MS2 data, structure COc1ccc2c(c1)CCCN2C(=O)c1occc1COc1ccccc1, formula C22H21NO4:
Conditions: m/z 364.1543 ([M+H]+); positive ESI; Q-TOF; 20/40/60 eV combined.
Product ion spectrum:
(95.013; 0.05) C5H3O2+
(109.029; 0.20) C6H5O2+
(143.073; 0.07) C10H9N+
(160.076; 0.14) C10H10NO+
(162.092; 0.06) C10H12NO+
(170.097; 0.06)
(171.069; 0.07) C11H9NO+
(171.105; 0.09)
(184.076; 0.05) C12H10NO+
(186.092; 0.12) C12H12NO+
(188.107; 0.05) C12H14NO+
(198.092; 0.12) C13H12NO+
(199.100; 0.23) C13H13NO+
(214.087; 0.16) C13H12NO2+
(214.123; 0.48) C14H16NO+
(227.094; 0.09) C14H13NO2+
(240.102; 0.07) C15H14NO2+
(242.118; 0.89) C15H16NO2+
(270.113; 1.00) C16H16NO3+
(364.155; 0.11) C22H22NO4+
CCS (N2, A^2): 189.1
